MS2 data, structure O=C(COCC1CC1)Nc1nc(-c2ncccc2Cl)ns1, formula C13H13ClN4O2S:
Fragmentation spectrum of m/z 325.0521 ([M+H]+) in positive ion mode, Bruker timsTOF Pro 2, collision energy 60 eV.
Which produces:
[75.002, 4]; [83.025, 2]; [111.995, 12] [C5H3ClN+]; [139.006, 100]; [170.978, 27]; [185.990, 3]; [213.000, 9]
